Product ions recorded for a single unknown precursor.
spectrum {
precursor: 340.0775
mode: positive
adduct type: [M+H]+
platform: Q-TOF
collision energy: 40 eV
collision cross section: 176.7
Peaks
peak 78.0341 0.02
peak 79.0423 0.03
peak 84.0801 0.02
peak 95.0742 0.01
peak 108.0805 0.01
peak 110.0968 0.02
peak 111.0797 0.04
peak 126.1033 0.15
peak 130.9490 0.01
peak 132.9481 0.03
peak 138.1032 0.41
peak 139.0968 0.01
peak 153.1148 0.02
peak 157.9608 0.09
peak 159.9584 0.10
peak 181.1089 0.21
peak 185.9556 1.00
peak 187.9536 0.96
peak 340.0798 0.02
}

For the [M+H]+ case the neutral comes to 340.0775 - 1.0073 = 339.0702 Da.
The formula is C13H18BrN5O (+2.2 ppm, RDBE 7).
Main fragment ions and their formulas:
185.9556 C6H5BrNO+, loss of C7H14N4
181.1089 C8H13N4O+, loss of C5H6BrN
157.9608 C5H5BrN+, loss of C8H14N4O
138.1032 C7H12N3+, loss of C6H7BrN2O
126.1033 C6H12N3+, loss of C7H7BrN2O
79.0423 C5H5N+, loss of C8H14BrN4O
Final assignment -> 4-bromo-1-methyl-N-{[4-methyl-5-(propan-2-yl)-4H-1,2,4-triazol-3-yl]methyl}-1H-pyrrole-2-carboxamide, C13H18BrN5O, c1(Br)cc(C(=O)NCc2nnc(C(C)C)n2C)n(C)c1
Exact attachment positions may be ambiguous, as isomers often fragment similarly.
